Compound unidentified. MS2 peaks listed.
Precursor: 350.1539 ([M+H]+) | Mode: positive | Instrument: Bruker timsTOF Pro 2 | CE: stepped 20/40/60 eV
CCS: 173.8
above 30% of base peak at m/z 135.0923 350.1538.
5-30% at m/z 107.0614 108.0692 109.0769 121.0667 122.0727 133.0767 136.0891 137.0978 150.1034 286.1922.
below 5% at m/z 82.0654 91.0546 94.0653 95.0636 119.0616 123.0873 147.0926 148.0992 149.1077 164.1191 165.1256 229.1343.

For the [M+H]+ case the neutral comes to 350.1539 - 1.0073 = 349.1466 Da.
Mass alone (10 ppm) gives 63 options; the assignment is C17H23N3O3S, error +1.7 ppm, RDBE 8.
Working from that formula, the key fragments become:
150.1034 C8H12N3+, loss of C9H12O3S
135.0923 C8H11N2+, loss of C9H13NO3S
122.0727 C6H8N3+, loss of C11H16O3S
109.0769 C6H9N2+, loss of C11H15NO3S
108.0692 C6H8N2+, loss of C11H16NO3S
Everything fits COc1cccc(CS(=O)(=O)N(C)C2CCCc3c2cnn3C)c1, a C17H23N3O3S molecule.
